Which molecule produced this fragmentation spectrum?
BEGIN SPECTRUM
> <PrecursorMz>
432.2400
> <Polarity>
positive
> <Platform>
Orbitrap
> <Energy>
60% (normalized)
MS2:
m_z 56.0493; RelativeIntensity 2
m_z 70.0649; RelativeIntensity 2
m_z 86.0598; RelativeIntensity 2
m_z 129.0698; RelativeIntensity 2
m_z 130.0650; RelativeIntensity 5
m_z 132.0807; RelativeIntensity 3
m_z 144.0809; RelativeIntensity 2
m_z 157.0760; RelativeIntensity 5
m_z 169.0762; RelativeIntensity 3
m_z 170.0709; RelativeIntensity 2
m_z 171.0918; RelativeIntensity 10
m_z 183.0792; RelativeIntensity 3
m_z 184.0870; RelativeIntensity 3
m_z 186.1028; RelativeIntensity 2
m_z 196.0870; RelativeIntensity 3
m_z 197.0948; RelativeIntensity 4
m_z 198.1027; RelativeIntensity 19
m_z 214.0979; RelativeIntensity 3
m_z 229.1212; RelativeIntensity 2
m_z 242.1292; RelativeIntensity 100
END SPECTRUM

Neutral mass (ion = [M+H]+): 432.2400 - 1.0073 = 431.2327 Da.
formula_candidates=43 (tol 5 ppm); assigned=C25H29N5O2; error=+1.4 ppm; rdbe=14
Peak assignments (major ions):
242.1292 C14H16N3O+, loss of C11H14N2O
198.1027 C12H12N3+, loss of C13H18N2O2
197.0948 C12H11N3+, loss of C13H19N2O2
183.0792 C11H9N3+, loss of C14H21N2O2
171.0918 C11H11N2+, loss of C14H19N3O2
169.0762 C11H9N2+, loss of C14H21N3O2
157.0760 C10H9N2+, loss of C15H21N3O2
130.0650 C9H8N+, loss of C16H22N4O2
Cleaved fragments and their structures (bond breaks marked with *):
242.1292 *Cn1cc(-c2ccccc2)c(N2CCOCC2)n1
157.0760 *Cn1cc(-c2ccccc2)c(*)n1
These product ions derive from O=C(Cn1cc(-c2ccccc2)c(N2CCOCC2)n1)N1CCN(c2ccccc2)CC1, molecular formula C25H29N5O2.
